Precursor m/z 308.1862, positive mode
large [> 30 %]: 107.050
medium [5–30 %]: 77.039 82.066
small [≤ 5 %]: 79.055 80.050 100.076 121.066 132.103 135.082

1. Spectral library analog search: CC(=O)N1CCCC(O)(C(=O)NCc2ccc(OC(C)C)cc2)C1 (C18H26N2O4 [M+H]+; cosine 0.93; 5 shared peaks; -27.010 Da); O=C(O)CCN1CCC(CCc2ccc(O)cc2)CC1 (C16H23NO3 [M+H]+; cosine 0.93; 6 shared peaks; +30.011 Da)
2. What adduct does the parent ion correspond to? [M+H]+
3. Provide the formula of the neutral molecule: C17H25NO4
4. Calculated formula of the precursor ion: C17H26NO4+
5. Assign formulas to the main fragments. 107.050 C7H7O+; 100.076 C5H10NO+; 82.066 C5H8N+; 77.039 C6H5+
6. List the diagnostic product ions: 107.050 = hydroxybenzyl; 77.039 = phenyl
7. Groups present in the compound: amide, alcohol, methoxy, benzene ring, pyrrolidine
8. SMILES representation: CCOc1ccc(CCC(=O)N2CC(OC)CC2CO)cc1
9. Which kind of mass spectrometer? Bruker timsTOF Pro 2
10. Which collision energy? 60 eV
11. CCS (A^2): 172.3
